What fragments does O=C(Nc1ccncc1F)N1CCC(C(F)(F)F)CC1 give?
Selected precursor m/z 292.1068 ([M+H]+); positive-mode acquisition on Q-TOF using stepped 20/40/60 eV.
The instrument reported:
77.0202 / 3 | 77.0391 / 2 | 97.0452 / 11 | 114.0357 / 4 | 117.0518 / 6 | 118.0472 / 6 | 138.0533 / 3 | 139.0309 / 100 | 154.0847 / 20 | 180.0640 / 8 | 292.1070 / 36.
Collision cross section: 164.8
